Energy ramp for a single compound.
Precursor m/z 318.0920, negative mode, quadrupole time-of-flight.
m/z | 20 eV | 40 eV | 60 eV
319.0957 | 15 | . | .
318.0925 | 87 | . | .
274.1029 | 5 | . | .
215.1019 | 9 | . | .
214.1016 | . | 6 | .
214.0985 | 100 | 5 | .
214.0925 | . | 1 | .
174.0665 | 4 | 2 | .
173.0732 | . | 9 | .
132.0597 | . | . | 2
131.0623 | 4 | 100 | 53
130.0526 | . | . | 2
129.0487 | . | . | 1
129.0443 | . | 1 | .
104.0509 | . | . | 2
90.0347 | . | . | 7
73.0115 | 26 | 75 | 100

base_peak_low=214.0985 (C12H12N3O-); base_peak_high=73.0115 (C3H5S-)
ADDUCT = [M-H]-
FORMULA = C15H17N3O3S
SMILES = Cc1cccc2nc(C(=O)N3CCSCC3CC(=O)O)cn12
NAME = 2-(4-{5-methylimidazo[1,2-a]pyridine-2-carbonyl}thiomorpholin-3-yl)acetic acid
